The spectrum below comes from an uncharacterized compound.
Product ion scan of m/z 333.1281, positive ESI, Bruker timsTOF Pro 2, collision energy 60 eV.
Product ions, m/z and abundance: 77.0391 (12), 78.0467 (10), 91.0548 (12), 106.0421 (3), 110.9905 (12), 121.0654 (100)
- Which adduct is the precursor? [M+H]+
- Formula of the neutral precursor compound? C17H20N2O3S
- Give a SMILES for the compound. COc1ccc(CNC(=O)CCCNC(=O)c2cccs2)cc1
- Chemical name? N-[(4-methoxyphenyl)methyl]-4-[(thiophen-2-yl)formamido]butanamide
